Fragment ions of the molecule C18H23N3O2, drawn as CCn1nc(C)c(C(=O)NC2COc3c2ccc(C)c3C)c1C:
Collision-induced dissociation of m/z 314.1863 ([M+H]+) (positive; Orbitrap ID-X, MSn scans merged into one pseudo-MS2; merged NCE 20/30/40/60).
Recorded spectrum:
LARGE, above 30% of base peak | 97.0759 [C5H9N2+]	125.1072 [C7H13N2+]	168.1133 [C8H14N3O+]
MEDIUM, 5-30% | 56.0494	119.0853 [C9H11+]	123.0551 [C6H7N2O+]	147.0804 [C10H11O+]	151.0866 [C8H11N2O+]	314.1869 [C18H24N3O2+]
SMALL, below 5% | 42.0339 [C2H4N+]	44.0131 [CH2NO+]	91.0541 [C7H7+]
